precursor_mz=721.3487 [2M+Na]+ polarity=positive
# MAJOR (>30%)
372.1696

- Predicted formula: C21H23N3O2
- Instrument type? Bruker timsTOF Pro 2
- Collision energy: 20 eV
- Collision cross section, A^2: 278.2
